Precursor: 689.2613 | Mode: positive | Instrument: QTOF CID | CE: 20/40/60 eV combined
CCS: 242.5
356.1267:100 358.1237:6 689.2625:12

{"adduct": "[2M+Na]+", "formula": "C16H20ClN5O"}
